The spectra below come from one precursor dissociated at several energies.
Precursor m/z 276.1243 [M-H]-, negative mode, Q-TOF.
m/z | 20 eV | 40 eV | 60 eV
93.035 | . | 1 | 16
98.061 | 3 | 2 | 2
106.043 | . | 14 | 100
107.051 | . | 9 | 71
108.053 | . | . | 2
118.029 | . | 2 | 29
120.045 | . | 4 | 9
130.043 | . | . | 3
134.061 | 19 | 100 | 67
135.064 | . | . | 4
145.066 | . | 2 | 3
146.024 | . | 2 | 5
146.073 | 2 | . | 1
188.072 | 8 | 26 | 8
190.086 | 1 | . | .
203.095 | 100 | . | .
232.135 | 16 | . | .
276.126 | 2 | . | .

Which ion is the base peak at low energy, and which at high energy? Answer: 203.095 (C12H13NO2-) and 106.043 (C7H6O-), respectively.
{"fragments": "232.135 C14H18NO2-; 203.095 C12H13NO2-; 188.072 C11H10NO2-; 134.061 C8H8NO-; 118.029 C7H4NO-; 107.051 C7H7O-; 106.043 C7H6O-; 93.035 C6H5O-", "formula": "C15H19NO4", "smiles": "CCOc1ccccc1CN(C)C(=O)C1(C(=O)O)CC1"}
